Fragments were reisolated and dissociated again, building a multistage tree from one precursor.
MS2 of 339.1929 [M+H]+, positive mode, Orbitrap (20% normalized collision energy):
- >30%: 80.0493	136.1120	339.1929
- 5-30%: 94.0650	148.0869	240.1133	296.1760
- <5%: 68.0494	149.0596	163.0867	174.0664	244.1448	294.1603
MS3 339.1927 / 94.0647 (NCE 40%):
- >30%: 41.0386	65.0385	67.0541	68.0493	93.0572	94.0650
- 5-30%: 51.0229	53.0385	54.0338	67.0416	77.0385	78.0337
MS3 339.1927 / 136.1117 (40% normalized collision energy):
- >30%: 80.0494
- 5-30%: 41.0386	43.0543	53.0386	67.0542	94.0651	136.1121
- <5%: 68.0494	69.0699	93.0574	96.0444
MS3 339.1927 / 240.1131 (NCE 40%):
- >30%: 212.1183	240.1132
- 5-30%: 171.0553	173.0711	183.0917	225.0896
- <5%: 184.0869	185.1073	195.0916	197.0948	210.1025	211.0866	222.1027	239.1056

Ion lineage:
C18H23N6O+, minus C12H15N5O gives C6H8N+
C18H23N6O+, minus C9H9N5O gives C9H14N+
1. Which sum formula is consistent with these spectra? C18H22N6O
2. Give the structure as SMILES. Cc1nnnn1-c1cccc(NC(=O)C(CC(C)C)n2cccc2)c1
